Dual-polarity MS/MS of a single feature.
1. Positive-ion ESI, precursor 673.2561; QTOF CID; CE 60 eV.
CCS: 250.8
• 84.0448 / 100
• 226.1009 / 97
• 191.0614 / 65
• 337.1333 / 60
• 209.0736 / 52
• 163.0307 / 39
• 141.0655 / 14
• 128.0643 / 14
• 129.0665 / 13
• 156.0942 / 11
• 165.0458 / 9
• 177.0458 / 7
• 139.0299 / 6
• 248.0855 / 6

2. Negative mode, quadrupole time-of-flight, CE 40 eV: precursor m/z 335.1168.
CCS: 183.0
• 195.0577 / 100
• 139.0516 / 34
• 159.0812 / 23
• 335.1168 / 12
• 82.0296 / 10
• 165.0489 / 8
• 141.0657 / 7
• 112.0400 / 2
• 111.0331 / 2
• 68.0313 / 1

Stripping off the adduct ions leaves 336.1244 from 673.2561 as [2M+H]+; 336.1241 from 335.1168 as [M-H]-.
Identify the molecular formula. C17H21ClN2O3. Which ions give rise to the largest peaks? from the [2M+H]+ precursor, 226.1009 C12H17ClNO+; 209.0736 C12H14ClO+; 163.0307 C10H8Cl+; 141.0655 C6H9N2O2+; 84.0448 C4H6NO+. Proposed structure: O=C1CCC(C(=O)NCC2(c3cccc(Cl)c3)CCOCC2)N1.
